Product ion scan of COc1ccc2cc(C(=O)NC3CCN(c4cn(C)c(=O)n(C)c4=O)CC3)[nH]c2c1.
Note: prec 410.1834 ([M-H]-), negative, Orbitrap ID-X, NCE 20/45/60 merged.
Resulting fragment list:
high, above 30% of base peak: 131.0370 395.1600 [C20H21N5O4-] 410.1835 [C21H24N5O4-] | mid, 5-30%: 174.0427 | low, below 5%: 41.9980 [CNO-] 146.0604 189.0661 [C10H9N2O2-] 366.0366
